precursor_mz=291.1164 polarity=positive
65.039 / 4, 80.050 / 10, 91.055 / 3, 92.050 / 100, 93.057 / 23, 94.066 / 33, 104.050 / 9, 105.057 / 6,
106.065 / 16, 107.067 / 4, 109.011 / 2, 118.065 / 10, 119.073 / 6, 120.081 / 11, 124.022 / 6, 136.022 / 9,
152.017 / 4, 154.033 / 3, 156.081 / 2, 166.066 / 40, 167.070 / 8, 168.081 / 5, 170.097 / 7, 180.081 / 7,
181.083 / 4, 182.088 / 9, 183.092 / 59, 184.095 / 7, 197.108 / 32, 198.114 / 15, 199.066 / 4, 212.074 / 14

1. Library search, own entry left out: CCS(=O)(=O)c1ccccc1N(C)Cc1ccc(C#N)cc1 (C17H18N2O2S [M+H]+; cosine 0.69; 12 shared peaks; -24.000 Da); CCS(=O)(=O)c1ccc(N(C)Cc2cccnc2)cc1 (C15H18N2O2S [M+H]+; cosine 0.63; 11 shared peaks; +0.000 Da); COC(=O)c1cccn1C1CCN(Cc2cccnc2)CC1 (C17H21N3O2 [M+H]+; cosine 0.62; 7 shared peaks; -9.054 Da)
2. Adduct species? [M+H]+
3. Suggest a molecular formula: C15H18N2O2S
4. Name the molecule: 2-(ethanesulfonyl)-N-methyl-N-[(pyridin-3-yl)methyl]aniline
5. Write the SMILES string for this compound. c1ncccc1CN(C)c1ccccc1S(=O)(=O)CC
6. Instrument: Bruker timsTOF Pro 2
7. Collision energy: 40 eV
8. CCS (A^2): 164.6
